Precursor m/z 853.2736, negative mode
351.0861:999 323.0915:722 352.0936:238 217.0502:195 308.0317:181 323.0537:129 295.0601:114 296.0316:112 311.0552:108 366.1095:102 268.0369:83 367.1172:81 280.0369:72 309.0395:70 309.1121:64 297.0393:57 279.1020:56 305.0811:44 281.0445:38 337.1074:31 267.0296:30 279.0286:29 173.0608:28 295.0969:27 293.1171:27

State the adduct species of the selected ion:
[M+HCOO]-
Predicted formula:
C38H48O19
Main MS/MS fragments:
367.1172 C21H19O6-; 366.1095 C21H18O6-; 337.1074 C20H17O5-
Identify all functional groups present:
phenol; alcohol; methoxy; glycoside; benzene ring; prenyl
Inferred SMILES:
COc1ccc(-c2oc3c(CC=C(C)C)c(OC4OC(CO)C(O)C(O)C4O)cc(O)c3c(=O)c2OC2OC(C)C(O)C(O)C2OC2OCC(O)C(O)C2O)cc1
What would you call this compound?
Epimedin B
MS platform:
Orbitrap ID-X
Collision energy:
60% (normalized)
